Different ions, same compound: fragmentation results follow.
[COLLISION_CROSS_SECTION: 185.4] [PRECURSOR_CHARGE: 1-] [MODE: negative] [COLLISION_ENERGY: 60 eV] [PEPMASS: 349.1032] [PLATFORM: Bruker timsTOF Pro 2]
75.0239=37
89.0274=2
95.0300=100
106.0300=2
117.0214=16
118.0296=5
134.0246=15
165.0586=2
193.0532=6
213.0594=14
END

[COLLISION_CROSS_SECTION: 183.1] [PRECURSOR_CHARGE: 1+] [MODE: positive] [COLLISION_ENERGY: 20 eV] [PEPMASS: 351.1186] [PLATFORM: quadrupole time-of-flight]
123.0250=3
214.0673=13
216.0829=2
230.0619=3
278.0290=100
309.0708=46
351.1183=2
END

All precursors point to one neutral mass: 350.1105 from 349.1032 as [M-H]-, 350.1113 from 351.1186 as [M+H]+.
1. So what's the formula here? C17H19FN2O3S
2. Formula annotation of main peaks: from the [M-H]- precursor, 193.0532 C13H7NO-, 118.0296 C7H4NO-, 117.0214 C7H3NO-, 95.0300 C6H4F-, 75.0239 C6H3-
3. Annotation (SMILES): S(=O)(=O)(c1ccc(NC(=O)c2ccccc2F)cc1)N(C)C(C)C
4. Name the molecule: 2-fluoro-N-{4-[methyl(propan-2-yl)sulfamoyl]phenyl}benzamide
